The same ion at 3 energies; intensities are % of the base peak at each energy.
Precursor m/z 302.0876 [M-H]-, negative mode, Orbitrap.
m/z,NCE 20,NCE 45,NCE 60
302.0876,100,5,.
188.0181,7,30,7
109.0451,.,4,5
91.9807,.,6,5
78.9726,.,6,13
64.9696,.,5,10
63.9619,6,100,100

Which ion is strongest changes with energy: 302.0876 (C13H17FNO4S-) at the low end, 63.9619 (O2S-) at the high end.
1. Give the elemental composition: C13H18FNO4S
2. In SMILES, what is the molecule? C1CC(O)(CNS(=O)(=O)Cc2cccc(F)c2)CCO1
